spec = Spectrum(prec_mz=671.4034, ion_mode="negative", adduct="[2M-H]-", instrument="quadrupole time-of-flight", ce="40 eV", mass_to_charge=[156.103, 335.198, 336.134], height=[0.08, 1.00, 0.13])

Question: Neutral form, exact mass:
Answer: 336.2049
Question: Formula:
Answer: C18H28N2O4
Question: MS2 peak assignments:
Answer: 335.198 C18H27N2O4-; 156.103 C8H14NO2-
Question: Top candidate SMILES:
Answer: N1(C(=O)C2CC(=O)N(C3CCCC3)C2)CCCCC1CCC(=O)O
